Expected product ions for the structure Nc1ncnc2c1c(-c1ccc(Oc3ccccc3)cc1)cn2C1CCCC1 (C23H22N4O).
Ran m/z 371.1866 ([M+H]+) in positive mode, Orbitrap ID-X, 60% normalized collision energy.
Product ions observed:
303.1250 100 C18H15N4O+
210.0907 66
209.0828 58 C12H9N4+
183.0797 24
193.0640 20
259.0874 6 C17H11N2O+
286.0986 5 C18H12N3O+
261.1032 4 C17H13N2O+
